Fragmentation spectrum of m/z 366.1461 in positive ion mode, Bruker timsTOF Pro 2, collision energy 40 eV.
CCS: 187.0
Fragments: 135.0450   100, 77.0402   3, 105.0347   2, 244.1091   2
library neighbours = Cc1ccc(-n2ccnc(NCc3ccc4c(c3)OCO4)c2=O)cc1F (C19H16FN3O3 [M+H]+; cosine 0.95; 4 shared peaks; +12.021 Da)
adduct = [M+H]+
candidate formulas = C20H19N3O4 (+3.5 ppm), C10H17F2N9O4 (+4.6 ppm), C12H24Cl2F3N5 (+7.5 ppm), C14H24ClN3O6 (+9.5 ppm); 84 CHNOPSFCl formulas within 10 ppm
formula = C20H19N3O4
smiles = CCOc1ccccc1-n1ccnc(NCc2ccc3c(c2)OCO3)c1=O
